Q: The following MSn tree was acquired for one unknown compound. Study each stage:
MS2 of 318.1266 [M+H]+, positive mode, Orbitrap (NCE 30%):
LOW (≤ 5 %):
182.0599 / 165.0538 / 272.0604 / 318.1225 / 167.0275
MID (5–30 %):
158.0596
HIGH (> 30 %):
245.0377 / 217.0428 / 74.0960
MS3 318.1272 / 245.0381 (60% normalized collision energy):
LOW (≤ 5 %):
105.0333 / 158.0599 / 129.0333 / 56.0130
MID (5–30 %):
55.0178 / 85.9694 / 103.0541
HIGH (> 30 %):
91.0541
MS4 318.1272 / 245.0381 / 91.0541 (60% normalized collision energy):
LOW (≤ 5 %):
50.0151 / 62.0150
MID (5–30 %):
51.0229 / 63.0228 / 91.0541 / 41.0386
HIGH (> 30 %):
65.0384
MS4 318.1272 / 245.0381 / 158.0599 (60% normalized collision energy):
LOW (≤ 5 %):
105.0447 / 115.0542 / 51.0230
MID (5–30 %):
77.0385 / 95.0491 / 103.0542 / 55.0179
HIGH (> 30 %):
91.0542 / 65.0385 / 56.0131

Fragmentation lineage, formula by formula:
C16H20N3O2S+, minus C4H11N gives C12H9N2O2S+
Formula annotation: C16H19N3O2S
Predicted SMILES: CCN(CC)C(=O)CSc1nc(=O)cc(-c2ccccc2)[nH]1
